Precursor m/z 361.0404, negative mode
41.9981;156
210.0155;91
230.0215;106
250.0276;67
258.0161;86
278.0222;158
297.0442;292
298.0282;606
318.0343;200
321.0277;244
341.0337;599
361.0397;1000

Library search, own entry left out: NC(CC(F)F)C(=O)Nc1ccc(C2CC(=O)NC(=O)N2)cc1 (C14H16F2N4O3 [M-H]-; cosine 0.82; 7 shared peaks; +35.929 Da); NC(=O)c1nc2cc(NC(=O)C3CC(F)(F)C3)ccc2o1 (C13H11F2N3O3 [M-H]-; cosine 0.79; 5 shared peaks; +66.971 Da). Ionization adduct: [M-H]-. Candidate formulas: C16H12F2N4S2 (+1.5 ppm), C13H17Cl2N4O2P (+2.9 ppm), C14H14F3N2O2PS (+3.1 ppm), C15H8F6N2O2 (-3.6 ppm); 75 CHNOPSFCl formulas within 5 ppm. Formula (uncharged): C15H8F6N2O2. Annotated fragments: 341.0337 C15H6F5N2O2-; 321.0277 C15H5F4N2O2-; 297.0442 C14H6F5N2-; 258.0161 C14H3F3NO-; 41.9981 CNO-. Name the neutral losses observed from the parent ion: FH (hydrogen fluoride) to 341.0337. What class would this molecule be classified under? Benzimidazoles / Phenylbenzimidazoles. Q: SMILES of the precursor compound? O=c1[nH]c2cc(C(F)(F)F)ccc2n1-c1cc(C(F)(F)F)ccc1O. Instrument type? Orbitrap ID-X, MSn scans merged into one pseudo-MS2. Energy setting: NCE 20/40/45/60 merged.
